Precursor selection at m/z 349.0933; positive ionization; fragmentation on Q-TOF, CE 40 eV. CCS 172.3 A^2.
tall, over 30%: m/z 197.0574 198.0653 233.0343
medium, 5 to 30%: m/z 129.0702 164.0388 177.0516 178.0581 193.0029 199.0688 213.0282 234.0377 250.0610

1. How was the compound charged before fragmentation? [M+H]+
2. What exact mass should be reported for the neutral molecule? 348.0852
3. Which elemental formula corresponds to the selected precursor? C15H17ClF3N2O2+
4. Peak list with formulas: 250.0610 C11H12ClF3N+, 198.0653 C11H9F3+, 197.0574 C11H8F3+, 193.0029 C8H5ClF3+, 177.0516 C11H7F2+
5. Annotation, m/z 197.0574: C11H8F3+
6. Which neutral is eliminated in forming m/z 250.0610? C4H5NO2
7. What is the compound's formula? C15H16ClF3N2O2
8. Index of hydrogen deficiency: 7
9. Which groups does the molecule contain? amide; benzene ring; trifluoromethyl; aryl chloride
10. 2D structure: CC(=O)NCC(=O)NCC1(c2cc(C(F)(F)F)ccc2Cl)CC1
